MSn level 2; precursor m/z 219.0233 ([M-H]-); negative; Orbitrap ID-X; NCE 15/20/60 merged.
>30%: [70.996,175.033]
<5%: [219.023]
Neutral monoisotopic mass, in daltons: 220.0306
Write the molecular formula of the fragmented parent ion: C10H7N2O2S-
Which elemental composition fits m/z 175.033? C9H7N2S-
Neutral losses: CO2 (carbon dioxide) to 175.033
Molecular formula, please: C10H8N2O2S
What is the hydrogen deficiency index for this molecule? 8
Structural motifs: carboxylic acid; pyridine; thiazole
Resolved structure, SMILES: c1ccc(-c2nc(C)c(C(=O)O)s2)nc1
